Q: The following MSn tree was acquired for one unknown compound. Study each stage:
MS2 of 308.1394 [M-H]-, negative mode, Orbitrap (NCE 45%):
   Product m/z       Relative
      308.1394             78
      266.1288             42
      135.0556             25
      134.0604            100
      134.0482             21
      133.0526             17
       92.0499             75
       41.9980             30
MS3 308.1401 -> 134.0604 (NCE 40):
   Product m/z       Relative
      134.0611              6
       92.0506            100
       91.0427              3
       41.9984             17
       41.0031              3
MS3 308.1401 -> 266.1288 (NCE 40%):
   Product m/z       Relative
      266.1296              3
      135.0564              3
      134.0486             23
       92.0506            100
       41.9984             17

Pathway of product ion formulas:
C18H18N3O2- -(C10H10N2O)-> C8H8NO-
C18H18N3O2- -(C2H2O)-> C16H16N3O-
Formula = C18H19N3O2
Smiles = CC(=O)Nc1ccc(C(=O)NCc2ccc(C3CC3)nc2)cc1
